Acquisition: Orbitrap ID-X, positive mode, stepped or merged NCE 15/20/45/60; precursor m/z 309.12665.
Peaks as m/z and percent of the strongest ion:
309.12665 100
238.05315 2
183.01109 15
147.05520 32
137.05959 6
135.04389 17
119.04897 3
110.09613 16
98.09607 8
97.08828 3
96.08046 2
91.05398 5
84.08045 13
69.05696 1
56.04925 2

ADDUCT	[M+H]+
NEUTRAL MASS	308.1195
PRECURSOR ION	C15H21N2O3S+
FRAGMENTS	183.01109 C8H7O3S+; 119.04897 C8H7O+; 110.09613 C7H12N+; 98.09607 C6H12N+; 91.05398 C7H7+; 84.08045 C5H10N+
DIAGNOSTIC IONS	91.05398 = benzyl/tropylium
FORMULA	C15H20N2O3S
RDBE	7
GROUPS	tertiary amine; sulfonamide; benzene ring; pyrrolidine
SMILES	O=S(=O)(c1ccc2c(c1)CCO2)N1CC(N2CCCC2)C1
